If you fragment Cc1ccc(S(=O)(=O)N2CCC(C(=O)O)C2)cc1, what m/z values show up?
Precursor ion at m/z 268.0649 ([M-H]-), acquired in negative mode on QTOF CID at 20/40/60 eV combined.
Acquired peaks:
ProductMz	268.0652	224.0749	170.0285	155.0170	106.0654	91.0546
relative abundance	12	100	21	43	4	4
annotation	C12H14NO4S-	C11H14NO2S-	C7H8NO2S-	C7H7O2S-	-	C7H7-
CCS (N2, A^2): 164.9
